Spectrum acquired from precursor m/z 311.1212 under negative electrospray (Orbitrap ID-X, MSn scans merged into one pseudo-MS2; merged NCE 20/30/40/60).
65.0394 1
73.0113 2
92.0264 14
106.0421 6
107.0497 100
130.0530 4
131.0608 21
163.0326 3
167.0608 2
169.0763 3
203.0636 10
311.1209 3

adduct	[M-H]-
formula	C18H20N2OS
precursor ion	C18H19N2OS-
fragments	203.0636 C11H11N2S-, 131.0608 C8H7N2-, 107.0497 C7H7O-, 106.0421 C7H6O-, 92.0264 C6H4O-
smiles	Cc1cccc(OCCCSCc2nc3ccccc3[nH]2)c1
